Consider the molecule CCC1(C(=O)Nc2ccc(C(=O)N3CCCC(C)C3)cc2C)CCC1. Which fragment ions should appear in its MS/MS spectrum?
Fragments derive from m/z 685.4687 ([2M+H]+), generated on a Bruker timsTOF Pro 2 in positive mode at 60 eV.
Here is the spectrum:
Minor, up to 5%: 126.092 [C7H12NO+], 315.207 [C19H27N2O2+]
Intermediate, 5 to 30%: 244.134 [C15H18NO2+]
Dominant, over 30%: 343.239 [C21H31N2O2+]
